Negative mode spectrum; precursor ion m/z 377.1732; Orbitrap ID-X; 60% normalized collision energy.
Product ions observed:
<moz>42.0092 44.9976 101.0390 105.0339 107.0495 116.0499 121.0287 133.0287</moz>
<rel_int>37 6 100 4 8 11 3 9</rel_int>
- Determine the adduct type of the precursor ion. [M-H]-
- Molecular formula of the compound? C20H22N6O2
- What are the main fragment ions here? 44.9976 CHO2-
- Report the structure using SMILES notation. O=C(OCc1ccccc1)N1CCN(C(c2ccccc2)c2nn[nH]n2)CC1
- Name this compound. Benzyl 4-(phenyl(1H-tetrazol-5-yl)methyl)piperazine-1-carboxylate
